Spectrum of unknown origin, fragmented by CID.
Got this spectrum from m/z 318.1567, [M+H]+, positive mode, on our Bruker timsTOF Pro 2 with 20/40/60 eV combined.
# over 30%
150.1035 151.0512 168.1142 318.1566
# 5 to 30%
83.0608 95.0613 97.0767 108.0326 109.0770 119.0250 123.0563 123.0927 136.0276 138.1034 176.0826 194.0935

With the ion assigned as [M+H]+, the free molecule has mass 318.1567 - 1.0073 = 317.1494.
31 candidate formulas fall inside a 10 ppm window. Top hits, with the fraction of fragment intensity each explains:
C12H20FN5O4 -1.6 ppm, 94%
C15H19N5O3 +2.0 ppm, 100%
C13H24N3O4P -3.2 ppm, 94%
C10H20ClN9O +4.7 ppm, 94%
C9H20N9O2P +5.3 ppm, 100%
Rather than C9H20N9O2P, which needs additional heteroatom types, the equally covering C15H19N5O3 is selected (+2.0 ppm, RDBE 9).
Main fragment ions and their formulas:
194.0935 C9H12N3O2+, loss of C6H8N2O
168.1142 C8H14N3O+, loss of C7H6N2O2
151.0512 C7H7N2O2+, loss of C8H13N3O
150.1035 C8H12N3+, loss of C7H8N2O3
138.1034 C7H12N3+, loss of C8H8N2O3
123.0927 C7H11N2+, loss of C8H9N3O3
119.0250 C6H3N2O+, loss of C9H17N3O2
Note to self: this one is COc1ccc(NC(=O)NC2CCOC2c2nccn2C)cn1, C15H19N5O3.
